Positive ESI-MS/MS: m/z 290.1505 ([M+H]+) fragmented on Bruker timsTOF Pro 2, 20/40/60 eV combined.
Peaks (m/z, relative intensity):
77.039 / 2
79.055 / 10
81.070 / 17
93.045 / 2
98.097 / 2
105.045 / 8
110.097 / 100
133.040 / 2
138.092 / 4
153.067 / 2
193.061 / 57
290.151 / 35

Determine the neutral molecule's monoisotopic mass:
289.1426
Any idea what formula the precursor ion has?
C15H20N3O3+
Determine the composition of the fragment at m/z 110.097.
C7H12N+
From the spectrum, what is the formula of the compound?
C15H19N3O3
Substructures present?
ester, amide, methoxy, tertiary amine, pyridine, pyrrolidine
In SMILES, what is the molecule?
COC(=O)c1cccc(NC(=O)CN2CC3CCC3C2)n1
Identify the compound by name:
methyl 6-{2-[(1R,5S)-3-azabicyclo[3.2.0]heptan-3-yl]acetamido}pyridine-2-carboxylate
